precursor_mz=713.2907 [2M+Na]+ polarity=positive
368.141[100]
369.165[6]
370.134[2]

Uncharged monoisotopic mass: 345.1511
Give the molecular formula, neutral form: C18H23N3O2S
Instrument: Bruker timsTOF Pro 2
Which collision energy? 20 eV
CCS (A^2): 281.4
